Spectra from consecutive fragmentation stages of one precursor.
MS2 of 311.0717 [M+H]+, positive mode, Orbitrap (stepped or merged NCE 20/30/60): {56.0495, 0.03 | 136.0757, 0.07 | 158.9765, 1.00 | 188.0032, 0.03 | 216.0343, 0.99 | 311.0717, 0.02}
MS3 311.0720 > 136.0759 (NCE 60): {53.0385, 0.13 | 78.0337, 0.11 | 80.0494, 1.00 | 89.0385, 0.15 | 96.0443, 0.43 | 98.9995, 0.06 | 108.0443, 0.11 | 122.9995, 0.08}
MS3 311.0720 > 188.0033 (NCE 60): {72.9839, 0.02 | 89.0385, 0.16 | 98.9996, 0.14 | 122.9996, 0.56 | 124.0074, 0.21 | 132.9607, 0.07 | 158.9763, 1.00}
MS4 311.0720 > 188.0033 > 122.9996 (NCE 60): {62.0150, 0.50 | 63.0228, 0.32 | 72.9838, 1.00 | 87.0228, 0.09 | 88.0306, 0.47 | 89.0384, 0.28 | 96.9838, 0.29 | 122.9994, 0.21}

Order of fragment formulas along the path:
C15H17Cl2N2O+ -(C7H7Cl2N)-> C8H10NO+
C15H17Cl2N2O+ -(C7H9NO)-> C8H8Cl2N+ -(CH4ClN)-> C7H4Cl+
What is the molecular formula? C15H16Cl2N2O. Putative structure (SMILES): C(NCCCOc1ccccn1)c1cccc(Cl)c1Cl.
